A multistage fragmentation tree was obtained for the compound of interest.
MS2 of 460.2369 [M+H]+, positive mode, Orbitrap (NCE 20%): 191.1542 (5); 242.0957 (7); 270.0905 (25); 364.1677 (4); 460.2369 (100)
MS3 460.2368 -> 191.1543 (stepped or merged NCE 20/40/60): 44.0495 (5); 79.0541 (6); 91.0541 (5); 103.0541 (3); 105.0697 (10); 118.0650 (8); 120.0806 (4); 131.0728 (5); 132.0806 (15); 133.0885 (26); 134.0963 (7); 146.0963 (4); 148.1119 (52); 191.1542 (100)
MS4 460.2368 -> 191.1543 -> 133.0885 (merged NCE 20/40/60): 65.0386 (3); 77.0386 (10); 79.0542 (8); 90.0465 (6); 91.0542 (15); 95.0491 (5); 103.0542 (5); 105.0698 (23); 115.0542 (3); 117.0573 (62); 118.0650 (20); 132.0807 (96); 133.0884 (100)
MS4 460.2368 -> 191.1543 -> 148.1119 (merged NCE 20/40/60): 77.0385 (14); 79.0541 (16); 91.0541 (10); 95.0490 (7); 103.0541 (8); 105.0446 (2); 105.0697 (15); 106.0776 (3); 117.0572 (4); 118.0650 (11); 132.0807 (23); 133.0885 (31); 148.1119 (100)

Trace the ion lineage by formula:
C23H34N5O3S+ -(C11H15N3O3S)-> C12H19N2+ -(C3H8N)-> C9H11N+
C23H34N5O3S+ -(C11H15N3O3S)-> C12H19N2+ -(C2H5N)-> C10H14N+
Question: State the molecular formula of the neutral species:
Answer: C23H33N5O3S
Question: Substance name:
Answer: 1-(2,5-DIMETHYLPHENYL)-4-{1-[(1-ETHYL-1H-IMIDAZOL-4-YL)SULFONYL]PIPERIDINE-4-CARBONYL}PIPERAZINE
Question: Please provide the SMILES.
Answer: CCn1cnc(S(=O)(=O)N2CCC(C(=O)N3CCN(c4cc(C)ccc4C)CC3)CC2)c1
